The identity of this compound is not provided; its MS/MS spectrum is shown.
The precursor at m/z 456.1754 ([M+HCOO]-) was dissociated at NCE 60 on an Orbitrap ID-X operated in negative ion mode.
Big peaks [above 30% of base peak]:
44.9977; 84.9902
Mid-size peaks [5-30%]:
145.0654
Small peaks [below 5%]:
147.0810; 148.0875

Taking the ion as [M+HCOO]-, the neutral mass is 456.1754 - 44.9982 = 411.1772 Da.
formula_candidates=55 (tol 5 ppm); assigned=C20H24F3N3O3; error=+0.5 ppm; rdbe=9
Fragment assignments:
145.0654 C10H9O-, loss of C11H16F3N3O4
84.9902 CF3O-, loss of C20H25N3O4
ID: Cc1c(CCC(=O)NC2(c3cccc(OC(F)(F)F)c3)CCOCC2)cnn1C  FORMULA: C20H24F3N3O3
